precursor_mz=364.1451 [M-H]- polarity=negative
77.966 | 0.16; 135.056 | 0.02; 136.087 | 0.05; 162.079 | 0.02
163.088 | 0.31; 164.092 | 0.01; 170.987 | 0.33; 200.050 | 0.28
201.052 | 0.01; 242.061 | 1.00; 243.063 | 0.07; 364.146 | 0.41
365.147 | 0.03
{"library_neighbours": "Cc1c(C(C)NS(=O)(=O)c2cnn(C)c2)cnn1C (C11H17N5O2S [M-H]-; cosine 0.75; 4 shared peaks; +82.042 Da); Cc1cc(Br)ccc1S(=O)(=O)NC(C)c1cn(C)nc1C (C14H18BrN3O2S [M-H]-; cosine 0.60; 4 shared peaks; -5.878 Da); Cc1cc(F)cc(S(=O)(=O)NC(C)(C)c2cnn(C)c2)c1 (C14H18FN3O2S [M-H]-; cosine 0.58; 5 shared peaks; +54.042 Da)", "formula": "C16H23N5O3S", "smiles": "CC(C)C(NS(=O)(=O)c1c[nH]c(C(=O)N2CCCC2)c1)c1ncc[nH]1", "instrument": "Bruker timsTOF Pro 2", "collision_energy": "stepped 20/40/60 eV", "ccs": "185.2"}
